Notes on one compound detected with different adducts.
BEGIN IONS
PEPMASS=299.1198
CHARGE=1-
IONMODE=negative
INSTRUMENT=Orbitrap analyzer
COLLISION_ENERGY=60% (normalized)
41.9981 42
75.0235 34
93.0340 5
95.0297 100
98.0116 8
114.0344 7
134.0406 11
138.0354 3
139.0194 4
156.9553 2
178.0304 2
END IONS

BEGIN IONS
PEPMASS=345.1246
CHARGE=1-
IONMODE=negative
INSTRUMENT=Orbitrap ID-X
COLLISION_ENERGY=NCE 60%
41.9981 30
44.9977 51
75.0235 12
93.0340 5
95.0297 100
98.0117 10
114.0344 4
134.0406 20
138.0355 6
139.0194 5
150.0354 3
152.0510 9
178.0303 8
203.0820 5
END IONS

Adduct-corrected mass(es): 300.1271 from 299.1198 as [M-H]-; 300.1264 from 345.1246 as [M+HCOO]-.
Formula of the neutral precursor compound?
C17H17FN2O2
Which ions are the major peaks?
from the [M-H]- precursor, 134.0406 C8H5FN-, 98.0116 C3H2N2O2-, 95.0297 C6H4F-, 75.0235 C6H3-, 41.9981 CNO-
Report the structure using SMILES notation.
CC(NC(=O)CNC(=O)c1cccc(F)c1)c1ccccc1
